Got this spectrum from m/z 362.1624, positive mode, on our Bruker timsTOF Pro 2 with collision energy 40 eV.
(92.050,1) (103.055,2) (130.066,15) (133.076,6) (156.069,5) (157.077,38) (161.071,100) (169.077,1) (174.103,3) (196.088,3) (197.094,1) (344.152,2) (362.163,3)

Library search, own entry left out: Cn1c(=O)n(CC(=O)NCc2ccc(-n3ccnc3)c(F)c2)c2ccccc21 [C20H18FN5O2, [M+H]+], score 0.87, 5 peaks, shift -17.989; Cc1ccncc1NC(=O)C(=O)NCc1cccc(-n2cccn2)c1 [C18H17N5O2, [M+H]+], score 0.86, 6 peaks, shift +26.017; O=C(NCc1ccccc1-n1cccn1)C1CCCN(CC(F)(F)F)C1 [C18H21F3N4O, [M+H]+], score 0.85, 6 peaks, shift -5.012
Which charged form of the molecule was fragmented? [M+H]+
Formulas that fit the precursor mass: C12H21ClFN9O (+2.7 ppm), C20H19N5O2 (+3.5 ppm), C14H27ClF3N3S (-4.2 ppm), C13H28FNO7S (-5.3 ppm); 65 CHNOPSFCl formulas within 10 ppm
Write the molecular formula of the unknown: C20H19N5O2
Structure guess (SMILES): Cn1c(=O)n(CC(=O)NCc2ccccc2-n2ccnc2)c2ccccc21
Known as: N-{[2-(1H-imidazol-1-yl)phenyl]methyl}-2-(3-methyl-2-oxo-2,3-dihydro-1H-1,3-benzodiazol-1-yl)acetamide
